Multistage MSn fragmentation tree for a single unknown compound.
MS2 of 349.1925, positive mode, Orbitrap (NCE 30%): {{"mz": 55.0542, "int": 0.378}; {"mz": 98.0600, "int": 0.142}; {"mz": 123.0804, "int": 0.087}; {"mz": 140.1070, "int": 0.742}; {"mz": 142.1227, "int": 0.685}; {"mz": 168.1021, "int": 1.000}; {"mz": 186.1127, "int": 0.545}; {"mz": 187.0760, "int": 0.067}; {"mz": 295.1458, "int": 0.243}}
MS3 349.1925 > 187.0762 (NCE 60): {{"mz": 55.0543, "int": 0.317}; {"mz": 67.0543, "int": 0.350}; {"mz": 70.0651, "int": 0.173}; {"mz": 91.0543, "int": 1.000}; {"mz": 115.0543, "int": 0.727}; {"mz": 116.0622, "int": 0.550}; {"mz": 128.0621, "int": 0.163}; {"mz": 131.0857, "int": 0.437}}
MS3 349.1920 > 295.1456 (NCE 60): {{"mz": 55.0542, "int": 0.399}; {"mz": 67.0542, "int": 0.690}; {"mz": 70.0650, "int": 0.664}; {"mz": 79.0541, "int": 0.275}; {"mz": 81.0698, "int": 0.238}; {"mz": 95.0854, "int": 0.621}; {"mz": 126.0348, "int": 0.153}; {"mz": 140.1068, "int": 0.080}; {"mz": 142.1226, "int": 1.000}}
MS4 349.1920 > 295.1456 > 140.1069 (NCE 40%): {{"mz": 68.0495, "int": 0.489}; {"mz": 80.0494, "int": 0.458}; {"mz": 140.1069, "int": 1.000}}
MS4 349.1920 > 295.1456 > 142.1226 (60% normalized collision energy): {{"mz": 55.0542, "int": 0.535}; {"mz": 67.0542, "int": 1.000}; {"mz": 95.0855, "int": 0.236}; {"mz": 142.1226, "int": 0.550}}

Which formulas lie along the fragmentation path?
C19H26FN2O3+ -(C4H6)-> C15H20FN2O3+ -(C7H6FNO2)-> C8H14NO+
C19H26FN2O3+ -(C4H6)-> C15H20FN2O3+ -(C7H4FNO2)-> C8H16NO+
1. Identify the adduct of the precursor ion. [M+H]+
2. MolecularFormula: C19H25FN2O3
3. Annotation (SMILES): O=C(Nc1cc(F)ccc1OCC1CC1)N1CCC(C2CCOC2)C1
